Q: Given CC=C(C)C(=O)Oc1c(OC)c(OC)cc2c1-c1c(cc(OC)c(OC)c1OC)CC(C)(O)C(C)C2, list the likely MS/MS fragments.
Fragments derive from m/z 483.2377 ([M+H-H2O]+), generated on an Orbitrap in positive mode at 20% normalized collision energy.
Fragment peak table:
S, over 30% | 83.0487
M, 5 to 30% | 55.0539
W, up to 5% | 483.2374 / 401.1961
